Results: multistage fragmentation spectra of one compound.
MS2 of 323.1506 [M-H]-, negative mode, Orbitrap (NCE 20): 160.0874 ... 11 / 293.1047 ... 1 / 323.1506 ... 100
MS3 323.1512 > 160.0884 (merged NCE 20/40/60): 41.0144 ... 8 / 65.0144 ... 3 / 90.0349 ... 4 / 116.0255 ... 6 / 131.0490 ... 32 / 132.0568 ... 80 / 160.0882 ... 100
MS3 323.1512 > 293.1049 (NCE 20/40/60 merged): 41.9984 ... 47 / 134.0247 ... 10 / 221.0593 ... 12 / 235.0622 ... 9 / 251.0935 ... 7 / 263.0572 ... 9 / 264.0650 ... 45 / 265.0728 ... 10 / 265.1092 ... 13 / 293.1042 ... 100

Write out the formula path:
C18H19N4O2- -(C9H9NO2)-> C9H10N3-
C18H19N4O2- -(C2H6)-> C16H13N4O2-
Question: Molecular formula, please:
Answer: C18H20N4O2
Question: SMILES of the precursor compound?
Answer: CCOc1cccc(NC(=O)c2cc3cnn(CC)c3nc2C)c1
